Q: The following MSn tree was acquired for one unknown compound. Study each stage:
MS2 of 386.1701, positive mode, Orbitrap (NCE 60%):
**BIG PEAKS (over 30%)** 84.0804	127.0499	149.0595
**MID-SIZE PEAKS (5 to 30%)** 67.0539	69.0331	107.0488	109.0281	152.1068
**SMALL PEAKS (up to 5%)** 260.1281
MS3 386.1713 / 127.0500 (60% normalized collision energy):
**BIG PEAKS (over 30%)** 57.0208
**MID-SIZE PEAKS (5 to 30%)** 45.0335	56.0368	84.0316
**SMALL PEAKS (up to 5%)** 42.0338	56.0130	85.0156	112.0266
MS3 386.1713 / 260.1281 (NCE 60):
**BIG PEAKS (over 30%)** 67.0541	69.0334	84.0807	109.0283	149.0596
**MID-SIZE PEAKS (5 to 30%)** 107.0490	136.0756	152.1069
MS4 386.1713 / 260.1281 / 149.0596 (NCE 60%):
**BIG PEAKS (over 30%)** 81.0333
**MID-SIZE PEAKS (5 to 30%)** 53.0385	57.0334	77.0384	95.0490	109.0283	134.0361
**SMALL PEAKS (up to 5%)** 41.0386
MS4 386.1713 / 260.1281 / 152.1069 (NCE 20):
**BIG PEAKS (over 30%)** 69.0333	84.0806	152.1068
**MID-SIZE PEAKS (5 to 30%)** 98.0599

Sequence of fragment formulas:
C20H24N3O5+, minus C15H17NO3 gives C5H7N2O2+
C20H24N3O5+, minus C5H6N2O2 gives C15H18NO3+, minus C6H9NO gives C9H9O2+
C20H24N3O5+, minus C5H6N2O2 gives C15H18NO3+, minus C6H4O2 gives C9H14NO+
1. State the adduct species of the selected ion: [M+H]+
2. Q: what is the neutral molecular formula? C20H23N3O5
3. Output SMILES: COc1cnc(OC2CCN(C(=O)C3Oc4ccccc4OC3C)CC2)nc1
